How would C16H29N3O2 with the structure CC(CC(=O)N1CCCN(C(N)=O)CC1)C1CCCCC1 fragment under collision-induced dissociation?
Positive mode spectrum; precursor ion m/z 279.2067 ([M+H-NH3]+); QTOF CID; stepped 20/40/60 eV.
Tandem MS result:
79.0529 : 145 "C6H7+", 81.0697 : 199 "C6H9+", 95.0843 : 98 "C7H11+", 101.1080 : 491 "C5H13N2+", 109.1016 : 72 "C8H13+", 123.0925 : 80 "C7H11N2+", 129.1043 : 96 "C6H13N2O+", 135.0450 : 83, 144.1031 : 65, 151.1142 : 120 "C10H15O+", 279.2078 : 999 "C16H27N2O2+"
CCS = 163.3
